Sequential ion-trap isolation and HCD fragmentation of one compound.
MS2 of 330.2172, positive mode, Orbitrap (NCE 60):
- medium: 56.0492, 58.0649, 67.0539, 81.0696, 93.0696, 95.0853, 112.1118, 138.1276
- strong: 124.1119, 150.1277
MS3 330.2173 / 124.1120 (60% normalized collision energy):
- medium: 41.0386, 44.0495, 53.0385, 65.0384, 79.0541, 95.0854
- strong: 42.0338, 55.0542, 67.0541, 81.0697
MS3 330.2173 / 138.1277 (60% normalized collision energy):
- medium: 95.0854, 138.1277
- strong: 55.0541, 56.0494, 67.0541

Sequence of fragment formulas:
C19H28N3O2+, minus C11H14N2O2 gives C8H14N+
C19H28N3O2+, minus C10H12N2O2 gives C9H16N+
1. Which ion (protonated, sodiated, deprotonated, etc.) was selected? [M+H]+
2. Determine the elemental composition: C19H27N3O2
3. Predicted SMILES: CCOc1ccc(NC(=O)N2CC(N3CC4CCCC4C3)C2)cc1
